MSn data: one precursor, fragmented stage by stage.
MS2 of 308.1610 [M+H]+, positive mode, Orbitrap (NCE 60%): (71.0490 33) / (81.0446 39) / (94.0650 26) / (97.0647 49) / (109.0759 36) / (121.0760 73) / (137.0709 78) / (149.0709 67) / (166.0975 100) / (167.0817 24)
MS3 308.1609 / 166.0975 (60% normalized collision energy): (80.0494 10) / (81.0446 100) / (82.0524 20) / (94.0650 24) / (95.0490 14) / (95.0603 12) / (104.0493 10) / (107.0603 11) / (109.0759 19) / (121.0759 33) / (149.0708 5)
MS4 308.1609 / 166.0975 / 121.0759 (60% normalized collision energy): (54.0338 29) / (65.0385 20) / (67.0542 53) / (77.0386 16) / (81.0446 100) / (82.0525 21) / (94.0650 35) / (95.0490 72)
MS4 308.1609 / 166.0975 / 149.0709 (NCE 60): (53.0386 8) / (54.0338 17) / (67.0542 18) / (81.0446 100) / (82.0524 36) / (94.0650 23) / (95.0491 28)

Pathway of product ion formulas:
C15H22N3O4+, minus C7H10O3 gives C8H12N3O+, minus CH3NO gives C7H9N2+
C15H22N3O4+, minus C7H10O3 gives C8H12N3O+, minus H3N gives C8H9N2O+
{"formula": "C15H21N3O4", "smiles": "O=C(O)CC1(NC(=O)C2CCc3cncn3C2)CCCOC1"}
